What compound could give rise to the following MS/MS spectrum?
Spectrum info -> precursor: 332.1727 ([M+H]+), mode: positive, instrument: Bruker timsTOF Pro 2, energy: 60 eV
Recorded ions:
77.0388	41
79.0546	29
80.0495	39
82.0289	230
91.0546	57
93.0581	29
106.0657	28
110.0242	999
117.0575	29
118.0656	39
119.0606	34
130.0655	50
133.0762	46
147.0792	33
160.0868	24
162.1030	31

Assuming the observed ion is [M+H]+, M is 332.1727 - 1.0073 = 331.1654 Da.
Formula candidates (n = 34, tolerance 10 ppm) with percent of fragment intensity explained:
C13H22FN5O4 -0.5 ppm, 96%
C16H21N5O3 +3.0 ppm, 100%
C10H22N9O2P +6.1 ppm, 100%
Candidate C16H21N5O3 preferred (+3.0 ppm, RDBE 9); candidates such as C10H22N9O2P achieve the same coverage only with more heteroatom kinds.
Explained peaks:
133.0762 C8H9N2+, loss of C8H13N3O3
118.0656 C8H8N+, loss of C8H14N4O3
110.0242 C5H4NO2+, loss of C11H18N4O
91.0546 C7H7+, loss of C9H15N5O3
82.0289 C4H4NO+, loss of C12H18N4O2
80.0495 C5H6N+, loss of C11H16N4O3
77.0388 C6H5+, loss of C10H17N5O3
Cleavage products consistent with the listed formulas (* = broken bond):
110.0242 *C(=O)c1coc(C)n1
82.0289 *c1coc(C)n1
Correct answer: COCc1n[nH]c(C2CN(C(=O)c3coc(C)n3)CC2C2CC2)n1 with formula C16H21N5O3
